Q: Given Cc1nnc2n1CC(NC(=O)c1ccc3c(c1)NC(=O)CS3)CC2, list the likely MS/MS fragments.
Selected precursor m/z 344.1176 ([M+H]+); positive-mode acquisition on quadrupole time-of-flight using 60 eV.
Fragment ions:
78.034 62
91.054 27
94.995 43
95.061 33
97.064 65
109.010 21
110.072 61
122.006 999
124.002 57
124.087 22
134.072 35
136.021 42
136.087 176
164.017 287
191.028 27
192.011 275
Collision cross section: 187.7
